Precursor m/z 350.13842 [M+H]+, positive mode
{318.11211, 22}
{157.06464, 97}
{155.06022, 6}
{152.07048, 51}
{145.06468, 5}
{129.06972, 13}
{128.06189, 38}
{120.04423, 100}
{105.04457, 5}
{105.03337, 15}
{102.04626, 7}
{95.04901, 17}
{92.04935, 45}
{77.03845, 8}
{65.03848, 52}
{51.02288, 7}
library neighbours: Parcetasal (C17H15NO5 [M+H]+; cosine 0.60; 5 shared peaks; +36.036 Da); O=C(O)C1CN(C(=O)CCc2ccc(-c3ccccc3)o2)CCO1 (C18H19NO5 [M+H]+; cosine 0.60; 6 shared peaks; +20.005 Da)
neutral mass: 349.1314
formula: C21H19NO4
fragments: 157.06464 C11H9O+, 152.07048 C8H10NO2+, 120.04423 C7H6NO+, 92.04935 C6H6N+, 65.03848 C5H5+
diagnostic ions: 105.03337 = benzoyl, 77.03845 = phenyl
smiles: COC(=O)c1ccccc1NC(=O)CCc1ccc(-c2ccccc2)o1
instrument: Orbitrap ID-X, MSn scans merged into one pseudo-MS2
collision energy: merged NCE 15/20/40/60
